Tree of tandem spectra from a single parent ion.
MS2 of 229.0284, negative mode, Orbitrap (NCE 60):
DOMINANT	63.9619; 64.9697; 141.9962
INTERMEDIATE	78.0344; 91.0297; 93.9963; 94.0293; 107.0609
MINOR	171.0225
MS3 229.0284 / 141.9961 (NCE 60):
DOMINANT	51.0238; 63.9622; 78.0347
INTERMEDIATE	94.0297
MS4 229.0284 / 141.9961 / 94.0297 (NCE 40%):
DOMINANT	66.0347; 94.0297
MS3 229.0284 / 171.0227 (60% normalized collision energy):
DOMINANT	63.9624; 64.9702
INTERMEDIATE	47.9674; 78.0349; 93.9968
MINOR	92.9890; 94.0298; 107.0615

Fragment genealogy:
C8H9N2O4S-, minus C3H5NO2 gives C5H4NO2S-, minus OS gives C5H4NO-
C8H9N2O4S-, minus C2H2O2 gives C6H7N2O2S-
Ion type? [M-H]-
Which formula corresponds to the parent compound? C8H10N2O4S
Connectivity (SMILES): CN(CC(=O)O)S(=O)(=O)c1cccnc1
